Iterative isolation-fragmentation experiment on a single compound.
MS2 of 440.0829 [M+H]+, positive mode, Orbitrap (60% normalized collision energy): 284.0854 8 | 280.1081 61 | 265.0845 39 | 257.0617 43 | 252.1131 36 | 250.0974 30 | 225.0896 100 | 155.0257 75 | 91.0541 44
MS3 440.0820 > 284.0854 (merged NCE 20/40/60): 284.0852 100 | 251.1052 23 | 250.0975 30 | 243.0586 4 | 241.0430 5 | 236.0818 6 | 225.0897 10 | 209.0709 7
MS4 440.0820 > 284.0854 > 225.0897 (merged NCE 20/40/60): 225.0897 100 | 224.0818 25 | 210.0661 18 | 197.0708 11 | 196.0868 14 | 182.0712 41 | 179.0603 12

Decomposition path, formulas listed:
C22H19ClN3O3S+ -(C7H5ClO2)-> C15H14N3OS+ -(C2H3S)-> C13H11N3O+
- Which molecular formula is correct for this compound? C22H18ClN3O3S
- Proposed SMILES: CC(Oc1cccc(Cl)c1)C(=O)Nc1ccc2c(c1)Sc1ncccc1C(=O)N2C
- Name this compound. 2-(3-chlorophenoxy)-N-(6-methyl-5-oxo-5,6-dihydropyrido[2,3-b][1,5]benzothiazepin-9-yl)propanamide
